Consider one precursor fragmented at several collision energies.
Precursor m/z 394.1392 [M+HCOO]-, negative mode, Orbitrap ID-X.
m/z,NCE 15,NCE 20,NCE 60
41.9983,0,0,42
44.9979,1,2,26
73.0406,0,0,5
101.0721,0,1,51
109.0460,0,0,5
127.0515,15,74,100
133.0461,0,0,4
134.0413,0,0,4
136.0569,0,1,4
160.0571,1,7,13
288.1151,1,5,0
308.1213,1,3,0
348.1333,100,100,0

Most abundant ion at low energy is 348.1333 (C15H18F4N3O2-); at high energy it is 127.0515 (C5H7N2O2-).
Fragments	348.1333 C15H18F4N3O2-, 160.0571 C10H7FN-, 127.0515 C5H7N2O2-, 101.0721 C4H9N2O-, 41.9983 CNO-
Formula	C15H19F4N3O2
Smiles	c1cc(F)cc(C)c1C(NCC(F)(F)F)C(=O)NCC(=O)NCC
